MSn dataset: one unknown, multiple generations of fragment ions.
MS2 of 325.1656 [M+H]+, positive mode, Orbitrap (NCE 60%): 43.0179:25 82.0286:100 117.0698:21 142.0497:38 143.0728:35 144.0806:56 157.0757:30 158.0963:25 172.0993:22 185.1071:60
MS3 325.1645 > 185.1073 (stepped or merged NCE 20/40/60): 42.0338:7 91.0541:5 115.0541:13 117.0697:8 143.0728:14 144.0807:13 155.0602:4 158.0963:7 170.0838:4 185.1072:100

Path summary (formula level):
C18H21N4O2+ -(C6H8N2O2)-> C12H13N2+
Neutral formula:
C18H20N4O2
Proposed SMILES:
Cc1noc(C)c1C(=O)NCCc1ccc(-c2cnn(C)c2)cc1
Molecule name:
3,5-dimethyl-N-{2-[4-(1-methyl-1H-pyrazol-4-yl)phenyl]ethyl}-1,2-oxazole-4-carboxamide
